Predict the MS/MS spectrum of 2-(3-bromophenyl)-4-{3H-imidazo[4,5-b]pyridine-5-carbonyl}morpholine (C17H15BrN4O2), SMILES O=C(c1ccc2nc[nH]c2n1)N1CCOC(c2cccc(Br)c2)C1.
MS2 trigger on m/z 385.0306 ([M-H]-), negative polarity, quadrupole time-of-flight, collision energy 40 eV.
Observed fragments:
strong (>30%): 118.041
medium (5-30%): 117.033 162.031 187.063 201.078 385.030
weak (<5%): 132.057 183.068
Collision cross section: 181.9
